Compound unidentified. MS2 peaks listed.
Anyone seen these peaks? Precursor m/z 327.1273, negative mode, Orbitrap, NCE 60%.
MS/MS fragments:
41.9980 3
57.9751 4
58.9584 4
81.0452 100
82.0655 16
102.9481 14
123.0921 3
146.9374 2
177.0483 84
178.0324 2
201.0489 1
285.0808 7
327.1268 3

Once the [M-H]- adduct is accounted for, M = 327.1273 + 1.0073 = 328.1346 Da.
26 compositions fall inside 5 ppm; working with C17H20N4OS (-3.7 ppm; RDBE 10).
So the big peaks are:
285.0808 C14H13N4OS-, loss of propene (C3H6)
177.0483 C9H9N2S-, loss of C8H10N2O
81.0452 C4H5N2-, loss of C13H14N2OS
41.9980 CNO-, loss of C16H19N3S; cyanate
Answer: C17H20N4OS, Cc1cc(C(=O)Nc2nc3c(C)ccc(C)c3s2)n(C(C)C)n1
